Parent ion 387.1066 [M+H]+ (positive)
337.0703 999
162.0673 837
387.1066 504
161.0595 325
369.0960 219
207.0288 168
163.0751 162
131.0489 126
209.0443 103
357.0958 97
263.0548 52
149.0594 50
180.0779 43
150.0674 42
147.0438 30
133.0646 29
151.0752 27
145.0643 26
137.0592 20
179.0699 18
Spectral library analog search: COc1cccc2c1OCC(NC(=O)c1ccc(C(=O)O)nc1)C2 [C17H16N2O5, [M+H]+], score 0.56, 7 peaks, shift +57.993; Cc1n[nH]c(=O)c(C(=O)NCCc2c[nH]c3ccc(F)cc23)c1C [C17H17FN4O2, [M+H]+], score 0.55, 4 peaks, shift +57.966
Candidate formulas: C18H24Cl2N2OS (+1.8 ppm), C20H18O8 (-2.2 ppm), C22H12F2N4O (+3.6 ppm); 88 CHNOPSFCl formulas within 5 ppm
What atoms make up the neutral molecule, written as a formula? C20H18O8
Main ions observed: 369.0960 C20H17O7+, 337.0703 C19H13O6+, 209.0443 C10H9O5+, 207.0288 C10H7O5+, 163.0751 C10H11O2+, 162.0673 C10H10O2+, 161.0595 C10H9O2+, 131.0489 C9H7O+
Ring/double-bond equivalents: 12
Inferred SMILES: COc1cc(C2Oc3c(OC)cc4ccc(=O)oc4c3OC2CO)ccc1O
Which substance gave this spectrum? Cleomiscosin A
Which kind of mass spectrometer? Orbitrap ID-X
Which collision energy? NCE 20%
